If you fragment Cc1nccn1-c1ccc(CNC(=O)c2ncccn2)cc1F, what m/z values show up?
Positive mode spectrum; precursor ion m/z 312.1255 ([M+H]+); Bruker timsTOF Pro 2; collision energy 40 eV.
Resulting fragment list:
Large (over 30%)	232.0890 [C12H11FN3O+]
Medium (5 to 30%)	148.0565	190.0909 [C11H11FN2+]	312.1268 [C16H15FN5O+]
Small (up to 5%)	81.0449 [C4H5N2+]
Ion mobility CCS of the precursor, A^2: 178.4
